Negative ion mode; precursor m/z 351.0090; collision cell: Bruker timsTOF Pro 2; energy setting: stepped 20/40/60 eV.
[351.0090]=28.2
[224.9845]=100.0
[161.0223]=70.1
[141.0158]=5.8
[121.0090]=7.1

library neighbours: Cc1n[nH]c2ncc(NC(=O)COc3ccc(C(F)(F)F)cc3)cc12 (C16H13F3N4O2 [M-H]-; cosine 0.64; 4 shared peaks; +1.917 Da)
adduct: [M-H]-
neutral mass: 352.0163
formula: C12H11F3N2O3S2
smiles: Cc1csc(CNS(=O)(=O)c2cc(C(F)(F)F)ccc2O)n1
name: 2-hydroxy-N-[(4-methyl-1,3-thiazol-2-yl)methyl]-5-(trifluoromethyl)benzene-1-sulfonamide
